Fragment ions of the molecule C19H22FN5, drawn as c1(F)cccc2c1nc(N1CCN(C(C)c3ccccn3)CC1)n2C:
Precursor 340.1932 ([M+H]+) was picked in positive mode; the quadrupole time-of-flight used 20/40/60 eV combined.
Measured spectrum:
78.0347 6
80.0502 3
96.0813 3
106.0656 31
137.0514 3
150.0591 5
164.0622 4
165.0715 5
166.0781 14
176.0619 2
177.0695 3
178.0782 13
192.0939 35
218.1097 5
235.1363 28
261.1520 4
340.1942 100
CCS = 173.9
